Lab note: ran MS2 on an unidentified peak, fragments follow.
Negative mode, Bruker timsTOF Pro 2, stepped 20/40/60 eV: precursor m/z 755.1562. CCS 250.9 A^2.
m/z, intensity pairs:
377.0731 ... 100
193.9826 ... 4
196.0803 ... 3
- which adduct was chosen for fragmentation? [2M-H]-
- What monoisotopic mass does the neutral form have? 378.0805
- Parent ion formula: C36H37Cl2N4O6S2-
- Write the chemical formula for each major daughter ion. 377.0731 C18H18ClN2O3S-
- What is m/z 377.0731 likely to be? C18H18ClN2O3S-
- Based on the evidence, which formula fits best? C18H19ClN2O3S
- IHD? 10
- Please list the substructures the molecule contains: carboxylic acid; amide; benzene ring; piperidine; thiazole; aryl chloride
- Putative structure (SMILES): O=C(O)CCC1CCCN(C(=O)c2csc(-c3ccccc3Cl)n2)C1
